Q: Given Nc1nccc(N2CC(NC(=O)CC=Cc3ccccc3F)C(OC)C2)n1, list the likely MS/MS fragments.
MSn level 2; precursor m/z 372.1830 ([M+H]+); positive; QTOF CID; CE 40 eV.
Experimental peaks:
moz = { 94.0407, 111.0671, 115.0548, 123.0673, 133.0454, 135.0620, 144.0562, 145.0457, 152.0936, 161.0827, 163.0558, 163.0980, 167.0932, 176.0919, 178.0857, 178.1093, 193.1090, 210.1355, 236.1149, 372.1840 };
intensity = { 3, 6, 7, 21, 3, 65, 5, 3, 6, 84, 5, 14, 3, 3, 3, 9, 48, 100, 3, 33 };
